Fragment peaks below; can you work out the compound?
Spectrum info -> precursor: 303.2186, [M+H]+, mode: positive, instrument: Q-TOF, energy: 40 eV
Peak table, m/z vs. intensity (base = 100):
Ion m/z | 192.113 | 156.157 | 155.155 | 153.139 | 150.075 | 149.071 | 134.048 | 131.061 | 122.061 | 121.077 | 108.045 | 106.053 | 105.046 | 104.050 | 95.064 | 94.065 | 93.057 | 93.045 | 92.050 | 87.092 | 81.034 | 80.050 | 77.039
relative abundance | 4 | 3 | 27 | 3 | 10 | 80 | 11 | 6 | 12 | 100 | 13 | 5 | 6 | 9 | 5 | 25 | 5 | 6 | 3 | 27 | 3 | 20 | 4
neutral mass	302.2107
precursor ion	C17H27N4O+
fragments	155.155 C9H19N2+, 149.071 C8H9N2O+, 121.077 C7H9N2+, 94.065 C6H8N+, 87.092 C4H11N2+
formula	C17H26N4O
groups	amide; tertiary amine; piperazine; pyrazole
smiles	Cn1cc(C2CC2C(=O)N2CCN(C3CCCC3)CC2)cn1
